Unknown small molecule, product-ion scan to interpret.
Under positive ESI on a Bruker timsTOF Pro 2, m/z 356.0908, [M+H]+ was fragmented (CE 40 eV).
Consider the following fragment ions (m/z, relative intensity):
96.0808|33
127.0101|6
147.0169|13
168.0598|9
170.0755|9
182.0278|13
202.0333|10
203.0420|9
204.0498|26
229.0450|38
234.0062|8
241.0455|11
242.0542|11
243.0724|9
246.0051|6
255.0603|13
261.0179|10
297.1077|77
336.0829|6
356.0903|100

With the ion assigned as [M+H]+, the free molecule has mass 356.0908 - 1.0073 = 355.0835.
Tolerance 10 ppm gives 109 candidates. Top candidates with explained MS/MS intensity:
C13H23FNO3PS2 -1.6 ppm, 97%
C13H12F3N7S +2.3 ppm, 100%
C15H18FN3O2S2 +3.0 ppm, 100%
Equal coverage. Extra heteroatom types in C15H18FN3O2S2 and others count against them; C13H12F3N7S stands (+2.3 ppm, RDBE 10).
Peak-by-peak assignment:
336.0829 C13H12F2N7S+, loss of hydrogen fluoride (FH)
170.0755 C7H12N3S+, loss of C6HF3N4
168.0598 C7H10N3S+, loss of C6H3F3N4
Which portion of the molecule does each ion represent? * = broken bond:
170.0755 *Sc1nnc2n1CCCCC2
168.0598 *Sc1nnc2n1CCCCC2
It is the C13H12F3N7S compound drawn as FC(F)(F)c1cc(Sc2nnc3n2CCCCC3)n2ncnc2n1.
